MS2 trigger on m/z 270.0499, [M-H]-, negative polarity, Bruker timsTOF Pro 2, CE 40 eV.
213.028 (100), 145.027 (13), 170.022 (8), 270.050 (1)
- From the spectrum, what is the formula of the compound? C11H8F3N3O2
- Write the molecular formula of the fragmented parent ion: C11H7F3N3O2-
- Which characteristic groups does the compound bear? amide; benzene ring; trifluoromethyl
- Inferred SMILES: c1cc(C(=O)Nc2nc(C)no2)cc(C(F)(F)F)c1
